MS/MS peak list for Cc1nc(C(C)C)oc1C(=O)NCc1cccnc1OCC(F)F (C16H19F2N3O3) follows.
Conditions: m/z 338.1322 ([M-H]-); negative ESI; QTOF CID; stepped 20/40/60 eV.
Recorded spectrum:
INTENSE (30-100%):
124.076 [C7H10NO-] 338.132 [C16H18F2N3O3-]
MODERATE (5-30%):
83.051 176.039 [C9H5FN2O-] 177.047 [C9H6FN2O-] 193.042 [C9H6FN2O2-] 213.048 [C9H7F2N2O2-] 219.095 256.110 [C14H14N3O2-] 318.126 [C16H17FN3O3-]
FAINT (0-5%):
92.050 [C6H6N-] 119.029 145.038 295.078 [C13H11F2N3O3-]
Collision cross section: 186.5
